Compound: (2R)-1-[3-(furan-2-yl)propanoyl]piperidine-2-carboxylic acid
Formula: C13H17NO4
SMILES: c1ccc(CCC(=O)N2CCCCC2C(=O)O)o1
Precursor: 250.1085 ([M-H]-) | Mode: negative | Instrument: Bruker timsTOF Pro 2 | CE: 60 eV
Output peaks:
#M/Z	Height [%]	assignment
93.0350	100	C6H5O-
128.0707	18	C6H10NO2-
95.0496	14	C6H7O-
152.0718	11	C8H10NO2-
121.0274	8
108.0469	3	C6H6NO-
CCS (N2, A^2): 161.4
